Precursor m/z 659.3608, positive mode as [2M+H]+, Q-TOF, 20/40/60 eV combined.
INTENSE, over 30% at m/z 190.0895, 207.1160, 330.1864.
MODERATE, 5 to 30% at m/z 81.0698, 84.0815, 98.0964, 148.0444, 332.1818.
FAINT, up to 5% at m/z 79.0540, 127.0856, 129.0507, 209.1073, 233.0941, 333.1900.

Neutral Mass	329.1773
Formula	C15H27N3O3S
Diagnostic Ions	84.0815 = tetrahydropyridinium (piperidine type)
Smiles	C#CC(NC(=O)NC1CCN(S(=O)(=O)C(C)C)CC1)C(C)C
